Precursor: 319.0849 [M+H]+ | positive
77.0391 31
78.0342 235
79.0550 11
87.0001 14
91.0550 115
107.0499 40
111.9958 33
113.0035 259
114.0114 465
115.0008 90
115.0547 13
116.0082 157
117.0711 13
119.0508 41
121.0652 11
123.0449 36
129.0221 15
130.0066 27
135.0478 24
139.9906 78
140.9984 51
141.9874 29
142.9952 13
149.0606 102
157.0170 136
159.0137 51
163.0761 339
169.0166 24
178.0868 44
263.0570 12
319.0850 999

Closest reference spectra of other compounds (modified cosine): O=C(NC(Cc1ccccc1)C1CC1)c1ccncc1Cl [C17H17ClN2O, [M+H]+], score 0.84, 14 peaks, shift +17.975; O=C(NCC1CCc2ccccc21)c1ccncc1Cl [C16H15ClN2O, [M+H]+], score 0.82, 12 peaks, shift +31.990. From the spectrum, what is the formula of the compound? C16H15ClN2O3. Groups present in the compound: amide; benzene ring; pyridine; aryl chloride. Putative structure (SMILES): O=C(NCCc1ccc2c(c1)OCCO2)c1ccncc1Cl. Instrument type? Bruker timsTOF Pro 2. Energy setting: stepped 20/40/60 eV. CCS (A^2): 176.1.
